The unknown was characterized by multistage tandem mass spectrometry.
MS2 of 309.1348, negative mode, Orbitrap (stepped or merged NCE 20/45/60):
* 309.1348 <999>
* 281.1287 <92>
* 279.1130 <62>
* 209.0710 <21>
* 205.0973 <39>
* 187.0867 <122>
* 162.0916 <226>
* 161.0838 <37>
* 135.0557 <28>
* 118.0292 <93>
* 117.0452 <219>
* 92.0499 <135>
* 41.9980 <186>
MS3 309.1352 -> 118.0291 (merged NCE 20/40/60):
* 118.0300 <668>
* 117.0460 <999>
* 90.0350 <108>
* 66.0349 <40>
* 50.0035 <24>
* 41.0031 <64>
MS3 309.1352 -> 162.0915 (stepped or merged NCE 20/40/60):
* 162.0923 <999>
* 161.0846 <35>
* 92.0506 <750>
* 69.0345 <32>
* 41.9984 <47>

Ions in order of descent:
C17H17N4O2- -(C10H13N3O)-> C7H4NO-
C17H17N4O2- -(C7H5N3O)-> C10H12NO-
Ionized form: [M-H]-
Anyone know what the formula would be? C17H18N4O2
Give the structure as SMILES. CCCC(=O)Nc1ccc(C(=O)NN=Cc2cccnc2)cc1
